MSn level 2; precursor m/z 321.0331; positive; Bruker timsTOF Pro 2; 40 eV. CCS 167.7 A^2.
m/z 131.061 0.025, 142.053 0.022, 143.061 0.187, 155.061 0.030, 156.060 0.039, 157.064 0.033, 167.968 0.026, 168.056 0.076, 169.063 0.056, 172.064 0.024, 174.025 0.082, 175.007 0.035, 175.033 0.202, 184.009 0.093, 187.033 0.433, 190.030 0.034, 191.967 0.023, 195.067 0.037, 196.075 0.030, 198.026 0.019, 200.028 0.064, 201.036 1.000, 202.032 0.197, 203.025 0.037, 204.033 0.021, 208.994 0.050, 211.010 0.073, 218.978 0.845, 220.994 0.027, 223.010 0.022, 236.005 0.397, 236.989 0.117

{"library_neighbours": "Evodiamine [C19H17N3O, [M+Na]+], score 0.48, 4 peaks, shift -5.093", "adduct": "[M+H]+", "candidate_formulas": "C9H10ClFN6O2S (-0.1 ppm), C10H13F4O3PS (-0.3 ppm), C12H9ClN6OS (+3.5 ppm), C8H16O9S2 (+7.0 ppm), C17H5FN2O4 (+7.8 ppm); 98 CHNOPSFCl formulas within 10 ppm", "formula": "C12H9ClN6OS", "groups": "amide; pyridine; thiophene; aryl chloride", "smiles": "O=C(Cn1cnnn1)Nc1cccnc1-c1ccc(Cl)s1", "name": "N-[2-(5-chlorothiophen-2-yl)pyridin-3-yl]-2-(1H-1,2,3,4-tetrazol-1-yl)acetamide"}
